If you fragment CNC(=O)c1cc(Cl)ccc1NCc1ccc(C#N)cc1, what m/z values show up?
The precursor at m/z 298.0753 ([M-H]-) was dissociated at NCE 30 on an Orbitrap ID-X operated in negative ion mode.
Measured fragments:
Ion m/z	Relative
102.0345	1000
111.0004	41
126.0111	82
135.9955	32
146.0243	48
168.0218	138
193.0172	56
195.0327	126
205.0768	64
239.0380	28
241.0538	414
255.0330	27
267.0331	52
298.0756	150
